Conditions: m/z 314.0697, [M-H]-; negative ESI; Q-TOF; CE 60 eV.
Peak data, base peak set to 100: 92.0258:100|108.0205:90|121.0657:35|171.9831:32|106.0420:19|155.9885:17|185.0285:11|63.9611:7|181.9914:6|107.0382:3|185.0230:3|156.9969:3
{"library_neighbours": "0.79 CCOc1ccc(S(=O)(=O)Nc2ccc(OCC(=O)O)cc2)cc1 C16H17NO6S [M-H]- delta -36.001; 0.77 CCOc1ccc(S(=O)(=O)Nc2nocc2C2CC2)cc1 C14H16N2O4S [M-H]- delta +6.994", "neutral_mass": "315.0777", "formula": "C13H17NO6S", "precursor_ion": "C13H16NO6S-", "smiles": "CCOc1ccc(S(=O)(=O)N2CCOCC2C(=O)O)cc1"}
